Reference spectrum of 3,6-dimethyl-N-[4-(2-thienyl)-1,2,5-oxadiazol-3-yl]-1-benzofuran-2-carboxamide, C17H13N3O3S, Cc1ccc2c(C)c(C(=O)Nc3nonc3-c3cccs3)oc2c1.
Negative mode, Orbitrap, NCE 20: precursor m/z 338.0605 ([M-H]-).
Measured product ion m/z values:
41.998:100 157.065:17 185.071:8 213.066:44 229.061:81 338.061:31
